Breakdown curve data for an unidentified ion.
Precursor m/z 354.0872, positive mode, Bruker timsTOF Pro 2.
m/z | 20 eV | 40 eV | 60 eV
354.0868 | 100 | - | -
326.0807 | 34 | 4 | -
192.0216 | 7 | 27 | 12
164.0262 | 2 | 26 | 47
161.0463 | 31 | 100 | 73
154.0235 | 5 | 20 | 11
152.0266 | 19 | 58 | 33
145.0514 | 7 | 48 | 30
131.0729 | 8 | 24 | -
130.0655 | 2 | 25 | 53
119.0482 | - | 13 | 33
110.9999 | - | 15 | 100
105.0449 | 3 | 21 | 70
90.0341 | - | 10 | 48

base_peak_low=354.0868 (C16H13ClN7O+); base_peak_high=110.9999 (C6H4Cl+)
State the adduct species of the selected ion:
[M+H]+
Product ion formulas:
161.0463 C7H5N4O+; 145.0514 C7H5N4+; 110.9999 C6H4Cl+
Identify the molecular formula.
C16H12ClN7O
Deduced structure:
Cc1c(C(=O)Nc2ccc3[nH]nnc3c2)nnn1-c1ccccc1Cl
Identity:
N-(1H-1,2,3-benzotriazol-5-yl)-1-(2-chlorophenyl)-5-methyl-1H-1,2,3-triazole-4-carboxamide
